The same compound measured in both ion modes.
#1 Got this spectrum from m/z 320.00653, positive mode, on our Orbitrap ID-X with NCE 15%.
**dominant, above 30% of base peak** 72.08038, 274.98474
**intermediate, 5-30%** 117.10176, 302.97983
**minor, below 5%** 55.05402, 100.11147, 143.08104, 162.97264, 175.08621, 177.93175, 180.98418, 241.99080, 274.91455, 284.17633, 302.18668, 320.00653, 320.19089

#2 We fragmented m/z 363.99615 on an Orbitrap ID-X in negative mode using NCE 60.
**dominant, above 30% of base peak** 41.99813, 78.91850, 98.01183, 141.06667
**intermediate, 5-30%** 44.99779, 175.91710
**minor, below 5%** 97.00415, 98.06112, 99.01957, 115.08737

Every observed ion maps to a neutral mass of 318.9993 from 320.00653 as [M+H]+, 318.9979 from 363.99615 as [M+HCOO]-.
- Composition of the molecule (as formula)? C10H14BrN3O2S
- Peak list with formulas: from the [M+H]+ precursor, 302.97983 C10H12BrN2O2S+; 274.98474 C9H12BrN2OS+; 177.93175 C4H5BrNS+; 117.10176 C5H13N2O+; 72.08038 C4H10N+
- Structure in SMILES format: CC(C)C(NC(=O)Nc1cscc1Br)C(N)=O
